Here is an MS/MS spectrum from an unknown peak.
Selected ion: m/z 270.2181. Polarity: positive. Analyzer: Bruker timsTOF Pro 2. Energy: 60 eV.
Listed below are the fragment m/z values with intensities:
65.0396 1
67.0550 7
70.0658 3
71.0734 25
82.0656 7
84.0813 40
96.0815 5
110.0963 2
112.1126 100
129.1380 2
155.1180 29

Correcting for [M+H]+, the parent compound comes out at 270.2181 - 1.0073 = 269.2108 Da.
At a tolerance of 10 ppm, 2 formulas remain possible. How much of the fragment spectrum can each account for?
C14H27N3O2 +1.8 ppm, 100%
C7H24FN9O +7.6 ppm, 26%
Formula C14H27N3O2 matches the most product ion signal (+1.8 ppm, 3 rings plus double bonds).
Interpreting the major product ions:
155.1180 C8H15N2O+, loss of C6H13NO
112.1126 C7H14N+, loss of C7H14N2O2
96.0815 C6H10N+, loss of C8H18N2O2
84.0813 C5H10N+, loss of C9H18N2O2
82.0656 C5H8N+, loss of C9H20N2O2
71.0734 C4H9N+, loss of C10H19N2O2
70.0658 C4H8N+, loss of C10H20N2O2
67.0550 C5H7+, loss of C9H21N3O2
Fragment-to-structure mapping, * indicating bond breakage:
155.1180 *C(=O)NC1CCC(N(C)C)C1
112.1126 *C1CCC(N(C)C)C1
Pretty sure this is COC1(CNC(=O)NC2CCC(N(C)C)C2)CCC1 - formula checks out as C14H27N3O2.
